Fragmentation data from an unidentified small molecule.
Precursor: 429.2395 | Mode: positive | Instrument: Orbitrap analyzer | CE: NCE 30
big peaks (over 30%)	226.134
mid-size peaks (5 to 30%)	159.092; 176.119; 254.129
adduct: [M+H]+
formula: C25H28N6O
smiles: C(Cc1ccccc1)(Nc1nc(C)cc(C)n1)C(=O)NCCc1nc2ccccc2n1C
